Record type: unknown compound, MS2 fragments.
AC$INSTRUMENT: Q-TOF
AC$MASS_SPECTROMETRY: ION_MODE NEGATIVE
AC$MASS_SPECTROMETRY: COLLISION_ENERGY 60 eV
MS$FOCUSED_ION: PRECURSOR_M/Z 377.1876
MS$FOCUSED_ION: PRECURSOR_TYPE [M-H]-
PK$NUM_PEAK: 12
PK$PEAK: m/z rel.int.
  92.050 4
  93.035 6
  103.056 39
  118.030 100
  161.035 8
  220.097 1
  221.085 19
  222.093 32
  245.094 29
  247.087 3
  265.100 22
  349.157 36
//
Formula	C23H26N2O3
Groups	amide; benzene ring
Smiles	O=C(Nc1ccc(C(=O)NC2CCOCC2)cc1)c1ccc(C2CCC2)cc1
